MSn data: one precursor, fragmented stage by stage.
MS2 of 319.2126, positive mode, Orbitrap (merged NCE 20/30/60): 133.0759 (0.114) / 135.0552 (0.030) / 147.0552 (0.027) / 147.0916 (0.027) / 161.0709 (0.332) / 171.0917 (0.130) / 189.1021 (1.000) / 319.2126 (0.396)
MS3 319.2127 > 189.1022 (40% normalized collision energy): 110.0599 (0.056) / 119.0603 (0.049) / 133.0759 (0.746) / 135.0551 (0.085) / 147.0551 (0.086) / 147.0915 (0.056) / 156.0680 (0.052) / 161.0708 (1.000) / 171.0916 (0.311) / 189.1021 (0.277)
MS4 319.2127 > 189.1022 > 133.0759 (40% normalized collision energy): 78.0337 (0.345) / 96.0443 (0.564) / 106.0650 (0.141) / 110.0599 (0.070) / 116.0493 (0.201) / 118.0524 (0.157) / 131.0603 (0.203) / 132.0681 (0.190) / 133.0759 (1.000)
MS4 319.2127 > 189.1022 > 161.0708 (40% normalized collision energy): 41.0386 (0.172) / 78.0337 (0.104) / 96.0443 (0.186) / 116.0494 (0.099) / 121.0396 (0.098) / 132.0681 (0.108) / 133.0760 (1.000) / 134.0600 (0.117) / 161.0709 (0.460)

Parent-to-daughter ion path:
C17H27N4O2+ -(C6H14N2O)-> C11H13N2O+ -(C3H4O)-> C8H9N2+
C17H27N4O2+ -(C6H14N2O)-> C11H13N2O+ -(C2H4)-> C9H9N2O+
State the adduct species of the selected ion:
[M+H]+
Predicted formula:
C17H26N4O2
Structure, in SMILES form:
O=C(c1cccnc1N1CCCCC1)N1CCN(CCO)CC1
Compound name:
2-(4-{[2-(1-piperidinyl)-3-pyridinyl]carbonyl}-1-piperazinyl)ethanol
